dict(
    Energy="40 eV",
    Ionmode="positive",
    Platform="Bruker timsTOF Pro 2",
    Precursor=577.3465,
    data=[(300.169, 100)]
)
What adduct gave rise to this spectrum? [2M+Na]+
Mass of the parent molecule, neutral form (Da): 277.1790
Top-ranked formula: C15H23N3O2
Looking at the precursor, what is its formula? C30H46N6NaO4+
